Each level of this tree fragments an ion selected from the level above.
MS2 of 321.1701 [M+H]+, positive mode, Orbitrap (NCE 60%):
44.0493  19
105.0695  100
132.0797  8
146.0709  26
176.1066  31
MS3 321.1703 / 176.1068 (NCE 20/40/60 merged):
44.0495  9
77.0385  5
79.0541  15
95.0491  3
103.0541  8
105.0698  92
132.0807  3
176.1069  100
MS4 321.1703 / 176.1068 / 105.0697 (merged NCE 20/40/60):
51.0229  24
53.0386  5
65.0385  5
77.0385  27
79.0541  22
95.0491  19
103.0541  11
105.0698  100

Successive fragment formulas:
C19H21N4O+, minus C8H7N3 gives C11H14NO+, minus C3H5NO gives C8H9+
{"formula": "C19H20N4O", "smiles": "Cc1cccc(CC(=O)NCCn2ccc(-c3ccccn3)n2)c1"}
